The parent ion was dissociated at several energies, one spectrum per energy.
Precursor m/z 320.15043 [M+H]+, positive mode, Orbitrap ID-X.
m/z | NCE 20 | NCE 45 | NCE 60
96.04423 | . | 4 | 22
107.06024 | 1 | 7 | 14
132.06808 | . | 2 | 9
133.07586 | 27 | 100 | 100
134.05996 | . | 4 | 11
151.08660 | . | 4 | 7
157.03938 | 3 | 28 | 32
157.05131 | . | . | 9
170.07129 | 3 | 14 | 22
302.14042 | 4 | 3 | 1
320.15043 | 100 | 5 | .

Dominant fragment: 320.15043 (C18H18N5O+) at low energy, 133.07586 (C8H9N2+) at high energy.
1. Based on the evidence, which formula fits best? C18H17N5O
2. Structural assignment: CN(C(=O)c1ccc2nccnc2c1)C1CN(c2ccccn2)C1
